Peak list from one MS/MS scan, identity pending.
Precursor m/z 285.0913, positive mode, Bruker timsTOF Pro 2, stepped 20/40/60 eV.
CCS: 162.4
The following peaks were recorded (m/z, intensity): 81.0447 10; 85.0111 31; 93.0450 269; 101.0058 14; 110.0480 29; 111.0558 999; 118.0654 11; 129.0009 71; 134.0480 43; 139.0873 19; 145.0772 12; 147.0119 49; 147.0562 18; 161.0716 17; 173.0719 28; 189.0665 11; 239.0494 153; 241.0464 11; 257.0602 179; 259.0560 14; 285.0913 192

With [M+H]+ as the ion type, we get M = 285.0913 - 1.0073 = 284.0840.
Entry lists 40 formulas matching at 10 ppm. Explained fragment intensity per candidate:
C11H14FN4O2P +0.6 ppm, 93%
C10H10F2N6O2 +2.4 ppm, 92%
C12H16N2O4S +3.3 ppm, 98%
Flag: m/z 85.0111 has no C11H14FN4O2P-derived formula; C12H16N2O4S gives C4H5S+.
Scoring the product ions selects C12H16N2O4S (mass error +3.3 ppm, RDBE 6).
How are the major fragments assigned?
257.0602 C10H13N2O4S+, loss of ethylene (C2H4)
239.0494 C10H11N2O3S+, loss of ethanol (C2H6O)
147.0119 C5H7O3S+, loss of C7H10N2O
134.0480 C7H6N2O+, loss of C5H11O3S
129.0009 C5H5O2S+, loss of C7H12N2O2
111.0558 C5H7N2O+, loss of C7H10O3S
93.0450 C5H5N2+, loss of C7H12O4S
85.0111 C4H5S+, loss of C8H12N2O4
ID: CCOc1ncccc1NC(=O)C1CCS(=O)(=O)C1  FORMULA: C12H16N2O4S
